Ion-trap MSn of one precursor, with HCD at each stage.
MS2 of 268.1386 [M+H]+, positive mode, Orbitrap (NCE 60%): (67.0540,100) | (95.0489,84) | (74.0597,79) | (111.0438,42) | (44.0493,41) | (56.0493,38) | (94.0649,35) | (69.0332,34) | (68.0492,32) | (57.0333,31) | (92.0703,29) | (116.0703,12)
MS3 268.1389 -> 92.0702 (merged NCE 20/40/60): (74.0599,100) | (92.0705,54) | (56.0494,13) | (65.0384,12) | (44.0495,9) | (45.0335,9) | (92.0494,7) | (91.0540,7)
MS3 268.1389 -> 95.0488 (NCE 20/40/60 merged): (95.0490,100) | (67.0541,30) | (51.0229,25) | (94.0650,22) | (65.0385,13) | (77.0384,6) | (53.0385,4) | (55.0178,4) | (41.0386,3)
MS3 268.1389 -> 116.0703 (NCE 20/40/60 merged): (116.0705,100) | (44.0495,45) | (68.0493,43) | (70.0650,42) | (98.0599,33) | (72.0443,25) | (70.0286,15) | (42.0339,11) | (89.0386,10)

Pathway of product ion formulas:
C10H22NO7+ -(C7H12O5)-> C3H10NO2+
C10H22NO7+ -(C5H12O5)-> C5H10NO2+
formula: C10H21NO7
smiles: OCC(CO)NC1CC(O)(CO)C(O)C(O)C1O
name: voglibose
